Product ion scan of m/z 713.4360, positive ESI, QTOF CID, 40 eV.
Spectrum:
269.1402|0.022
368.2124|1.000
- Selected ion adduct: [2M+Na]+
- Provide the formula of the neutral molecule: C17H29F2N3O2
